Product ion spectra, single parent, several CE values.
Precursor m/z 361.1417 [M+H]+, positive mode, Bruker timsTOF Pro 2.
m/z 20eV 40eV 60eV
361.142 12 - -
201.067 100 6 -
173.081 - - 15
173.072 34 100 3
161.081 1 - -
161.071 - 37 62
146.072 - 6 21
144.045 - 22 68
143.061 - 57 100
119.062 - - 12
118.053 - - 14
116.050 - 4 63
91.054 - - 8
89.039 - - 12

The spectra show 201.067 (C11H9N2O2+) as the strongest signal at low energy, with 143.061 (C9H7N2+) taking its place at high energy.
1. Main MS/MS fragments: 201.067 C11H9N2O2+; 173.072 C10H9N2O+; 161.071 C9H9N2O+; 146.072 C8H8N3+; 144.045 C9H6NO+; 143.061 C9H7N2+; 119.062 C7H7N2+; 118.053 C7H6N2+
2. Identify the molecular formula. C19H16N6O2
3. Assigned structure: Cc1cccc2c(=O)n(CC(=O)Nc3ccc(-n4cncn4)cc3)cnc12
